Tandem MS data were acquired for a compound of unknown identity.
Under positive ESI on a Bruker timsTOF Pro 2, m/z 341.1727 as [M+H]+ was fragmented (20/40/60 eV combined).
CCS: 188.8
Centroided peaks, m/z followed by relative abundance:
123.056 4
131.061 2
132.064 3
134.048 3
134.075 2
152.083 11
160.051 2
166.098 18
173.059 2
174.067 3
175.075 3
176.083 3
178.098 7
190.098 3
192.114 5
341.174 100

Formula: C17H20N6O2
Smiles: COc1nc(C)cc(N2CCN(c3cccc4[nH]c(=O)[nH]c34)CC2)n1
